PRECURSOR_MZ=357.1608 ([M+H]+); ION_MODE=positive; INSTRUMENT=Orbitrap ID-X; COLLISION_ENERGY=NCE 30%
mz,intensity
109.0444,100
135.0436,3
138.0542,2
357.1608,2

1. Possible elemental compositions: C20H21FN2O3 (-0.3 ppm), C16H20N8S (+1.0 ppm), C14H22FN6O2P (+2.6 ppm), C23H20N2O2 (+2.9 ppm), C20H24ClF3 (+4.7 ppm); 36 CHNOPSFCl formulas within 5 ppm
2. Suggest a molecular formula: C20H21FN2O3
3. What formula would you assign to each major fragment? 135.0436 C8H7O2+, 109.0444 C7H6F+
4. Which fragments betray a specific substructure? 109.0444 = fluorobenzyl
5. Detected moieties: amide; lactam; benzene ring; aryl fluoride
6. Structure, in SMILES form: O=C(COc1ccccc1)NCC1CC(=O)N(Cc2ccc(F)cc2)C1
